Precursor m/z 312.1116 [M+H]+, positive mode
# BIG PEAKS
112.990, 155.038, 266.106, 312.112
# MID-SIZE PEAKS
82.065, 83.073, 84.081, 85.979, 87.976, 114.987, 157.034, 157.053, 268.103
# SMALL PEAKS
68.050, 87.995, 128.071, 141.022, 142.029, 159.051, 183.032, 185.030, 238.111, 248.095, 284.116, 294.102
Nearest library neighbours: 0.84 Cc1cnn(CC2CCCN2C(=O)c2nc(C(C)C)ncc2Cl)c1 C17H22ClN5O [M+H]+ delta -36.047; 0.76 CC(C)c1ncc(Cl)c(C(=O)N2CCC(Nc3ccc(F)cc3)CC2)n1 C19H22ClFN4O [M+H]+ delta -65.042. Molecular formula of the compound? C14H18ClN3O3. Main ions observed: 266.106 C13H17ClN3O+; 155.038 C7H8ClN2+; 112.990 C4H2ClN2+. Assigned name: 1-[5-chloro-2-(propan-2-yl)pyrimidine-4-carbonyl]-3-methylpyrrolidine-3-carboxylic acid. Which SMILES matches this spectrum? CC(C)c1ncc(Cl)c(C(=O)N2CCC(C)(C(=O)O)C2)n1. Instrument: Bruker timsTOF Pro 2. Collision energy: 20/40/60 eV combined. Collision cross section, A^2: 167.3.
